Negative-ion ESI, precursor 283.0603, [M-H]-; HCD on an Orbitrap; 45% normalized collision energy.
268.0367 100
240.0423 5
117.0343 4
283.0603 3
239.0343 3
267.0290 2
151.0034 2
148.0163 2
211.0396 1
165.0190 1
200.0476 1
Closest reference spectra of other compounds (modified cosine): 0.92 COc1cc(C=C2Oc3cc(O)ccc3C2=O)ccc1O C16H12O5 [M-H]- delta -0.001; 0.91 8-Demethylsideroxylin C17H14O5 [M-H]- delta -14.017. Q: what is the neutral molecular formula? C16H12O5. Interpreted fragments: 268.0367 C15H8O5-, 240.0423 C14H8O4-, 239.0343 C14H7O4-, 117.0343 C8H5O-. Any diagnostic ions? 151.0034 = flavonoid A-ring RDA ion (1,3A-). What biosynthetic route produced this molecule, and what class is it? Shikimates and Phenylpropanoids; Flavonoids. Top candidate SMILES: COc1cc(O)c2c(=O)cc(-c3ccc(O)cc3)oc2c1. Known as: Genkwanin.
